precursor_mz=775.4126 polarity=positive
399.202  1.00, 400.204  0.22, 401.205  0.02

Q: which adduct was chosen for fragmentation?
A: [2M+Na]+
Q: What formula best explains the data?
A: C19H28N4O4
Q: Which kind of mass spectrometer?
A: Bruker timsTOF Pro 2
Q: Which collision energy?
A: 60 eV
Q: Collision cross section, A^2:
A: 272.7
